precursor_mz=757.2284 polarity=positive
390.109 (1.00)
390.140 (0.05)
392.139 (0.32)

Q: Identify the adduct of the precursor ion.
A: [2M+Na]+
Q: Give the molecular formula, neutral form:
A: C18H22ClNO5
Q: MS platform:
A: Bruker timsTOF Pro 2
Q: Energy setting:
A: 20 eV
Q: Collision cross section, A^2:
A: 258.1
